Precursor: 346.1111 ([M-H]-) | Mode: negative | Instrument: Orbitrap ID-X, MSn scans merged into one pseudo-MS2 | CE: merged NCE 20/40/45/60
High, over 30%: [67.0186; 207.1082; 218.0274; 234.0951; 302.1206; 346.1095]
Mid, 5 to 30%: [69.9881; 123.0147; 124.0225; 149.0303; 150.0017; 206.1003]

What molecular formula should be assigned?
C18H21NO4S
Which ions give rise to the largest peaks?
302.1206 C17H20NO2S-; 234.0951 C13H16NOS-; 218.0274 C11H8NO2S-; 207.1082 C12H17NS-; 206.1003 C12H16NS-; 150.0017 C7H4NOS-; 149.0303 C8H7NS-; 67.0186 C4H3O-
Substructures:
carboxylic acid; amide; furan; thiophene
In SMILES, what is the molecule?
CC(C)(C)C1CCc2c(sc(NC(=O)c3ccco3)c2C(=O)O)C1
Exam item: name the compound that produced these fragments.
CaCCinh-A01
